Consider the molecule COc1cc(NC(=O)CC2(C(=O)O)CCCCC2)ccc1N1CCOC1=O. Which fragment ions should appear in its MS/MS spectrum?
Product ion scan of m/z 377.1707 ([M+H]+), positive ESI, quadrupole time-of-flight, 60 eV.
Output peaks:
mz,intensity,formula
79.0545,14,C6H7+
81.0701,24,C6H9+
92.0500,12,C6H6N+
95.0855,22,C7H11+
106.0653,14,C7H8N+
109.0759,16,C6H9N2+
135.0553,69,C7H7N2O+
137.0708,13,C7H9N2O+
148.0636,24,C8H8N2O+
161.0348,50,C8H5N2O2+
163.0866,100,C9H11N2O+
191.0825,16,C10H11N2O2+
